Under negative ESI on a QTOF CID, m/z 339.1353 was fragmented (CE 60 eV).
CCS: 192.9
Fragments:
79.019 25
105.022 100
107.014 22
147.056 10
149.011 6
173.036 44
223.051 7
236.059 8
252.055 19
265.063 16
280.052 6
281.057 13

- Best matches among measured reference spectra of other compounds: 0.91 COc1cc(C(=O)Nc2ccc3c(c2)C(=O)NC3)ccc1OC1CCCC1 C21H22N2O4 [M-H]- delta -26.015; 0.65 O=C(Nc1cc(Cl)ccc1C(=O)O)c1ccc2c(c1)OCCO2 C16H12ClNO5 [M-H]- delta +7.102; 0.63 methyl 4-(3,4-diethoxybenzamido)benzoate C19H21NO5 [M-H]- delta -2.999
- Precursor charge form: [M-H]-
- What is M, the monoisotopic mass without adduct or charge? 340.1423
- Formulas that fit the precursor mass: C19H20N2O4 (+0.8 ppm), C22H19F3 (-3.8 ppm), C14H26F2N2OS2 (-8.5 ppm), C16H24N2O4S (-9.1 ppm), C15H30ClO2PS (+9.7 ppm); 64 CHNOPSFCl formulas within 10 ppm
- Chemical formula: C19H20N2O4
- MS2 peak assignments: 265.063 C15H9N2O3-; 252.055 C14H8N2O3-; 173.036 C9H5N2O2-
- What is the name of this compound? 3,4-diethoxy-N-(3-oxo-2,3-dihydro-1H-isoindol-5-yl)benzamide
- Structural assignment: CCOc1ccc(C(=O)Nc2ccc3c(c2)C(=O)NC3)cc1OCC
